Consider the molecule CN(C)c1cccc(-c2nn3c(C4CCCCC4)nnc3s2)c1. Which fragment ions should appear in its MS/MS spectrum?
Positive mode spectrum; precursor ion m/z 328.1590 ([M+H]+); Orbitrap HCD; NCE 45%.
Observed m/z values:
• 79.0537: 4%
• 108.0802: 18%
• 120.0803: 12%
• 145.0755: 42%
• 146.0833: 100%
• 164.0523: 5%
• 328.1589: 23%
